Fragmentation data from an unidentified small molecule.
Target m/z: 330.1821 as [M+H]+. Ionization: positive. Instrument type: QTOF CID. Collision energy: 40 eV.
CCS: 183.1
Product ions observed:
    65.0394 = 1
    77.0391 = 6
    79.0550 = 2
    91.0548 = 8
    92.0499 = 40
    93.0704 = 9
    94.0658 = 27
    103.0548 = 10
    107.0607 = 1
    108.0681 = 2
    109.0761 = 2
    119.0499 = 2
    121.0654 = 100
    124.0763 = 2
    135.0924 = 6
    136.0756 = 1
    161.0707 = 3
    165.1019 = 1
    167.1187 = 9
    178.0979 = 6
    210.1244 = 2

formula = C18H23N3O3
smiles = COCCN(Cc1cccnc1)C(=O)NC1CCCc2occc21
name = 1-(2-methoxyethyl)-1-[(pyridin-3-yl)methyl]-3-(4,5,6,7-tetrahydro-1-benzofuran-4-yl)urea
